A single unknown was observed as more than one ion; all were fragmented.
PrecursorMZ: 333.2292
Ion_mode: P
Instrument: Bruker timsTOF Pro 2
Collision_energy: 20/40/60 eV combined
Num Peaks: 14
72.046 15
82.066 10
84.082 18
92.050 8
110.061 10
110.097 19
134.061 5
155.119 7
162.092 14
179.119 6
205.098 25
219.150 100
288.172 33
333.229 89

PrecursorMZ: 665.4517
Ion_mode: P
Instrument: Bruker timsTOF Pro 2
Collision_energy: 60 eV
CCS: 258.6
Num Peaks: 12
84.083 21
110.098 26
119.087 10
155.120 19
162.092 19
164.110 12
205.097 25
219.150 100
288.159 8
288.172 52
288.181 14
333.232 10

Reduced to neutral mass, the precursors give 332.2219 from 333.2292 as [M+H]+; 332.2222 from 665.4517 as [2M+H]+.
- Formula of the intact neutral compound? C18H28N4O2
- Peak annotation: from the [M+H]+ precursor, 288.172 C16H22N3O2+, 219.150 C13H19N2O+, 110.097 C7H12N+, 84.082 C5H10N+, 72.046 C3H6NO+
- Which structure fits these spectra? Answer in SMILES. CN(C)C(=O)N1CCC(NC2CCCOC2c2ccncc2)CC1
- What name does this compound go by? N,N-dimethyl-4-{[(2R,3S)-2-(pyridin-4-yl)oxan-3-yl]amino}piperidine-1-carboxamide
